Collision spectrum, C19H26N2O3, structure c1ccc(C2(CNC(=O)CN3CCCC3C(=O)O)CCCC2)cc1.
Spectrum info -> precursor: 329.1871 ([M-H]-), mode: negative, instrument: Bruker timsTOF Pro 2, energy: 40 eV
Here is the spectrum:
82.030, 2 (C4H4NO-) | 110.061, 12 (C6H8NO-) | 112.040, 9 (C5H6NO2-) | 114.055, 29 (C5H8NO2-) | 120.046, 3 (C7H6NO-) | 126.056, 100 (C6H8NO2-) | 145.102, 5 (C11H13-) | 166.076, 2 (C8H10N2O2-) | 240.102, 10 (C15H14NO2-) | 257.165, 6 (C16H21N2O-) | 283.107, 7 | 283.145, 4 (C17H19N2O2-) | 283.181, 6 (C18H23N2O-) | 285.196, 7 (C18H25N2O-) | 311.175, 8 (C19H23N2O2-) | 329.187, 48 (C19H25N2O3-)
CCS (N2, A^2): 264.5
